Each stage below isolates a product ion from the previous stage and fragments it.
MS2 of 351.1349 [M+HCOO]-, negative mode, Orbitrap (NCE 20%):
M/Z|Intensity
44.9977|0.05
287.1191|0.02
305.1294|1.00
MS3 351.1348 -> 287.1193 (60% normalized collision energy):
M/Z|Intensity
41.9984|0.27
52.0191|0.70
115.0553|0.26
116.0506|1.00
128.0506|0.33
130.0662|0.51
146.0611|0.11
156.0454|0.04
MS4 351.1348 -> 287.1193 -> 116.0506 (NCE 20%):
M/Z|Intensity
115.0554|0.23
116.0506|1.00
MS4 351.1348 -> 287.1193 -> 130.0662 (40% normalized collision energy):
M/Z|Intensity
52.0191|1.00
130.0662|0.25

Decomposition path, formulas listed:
C20H19N2O4- -(CH4O3)-> C19H15N2O- -(C11H9NO)-> C8H6N-
C20H19N2O4- -(CH4O3)-> C19H15N2O- -(C10H7NO)-> C9H8N-
1. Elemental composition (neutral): C19H18N2O2
2. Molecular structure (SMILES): O=C(Cc1c[nH]c2ccccc12)NC1c2ccccc2CC1O
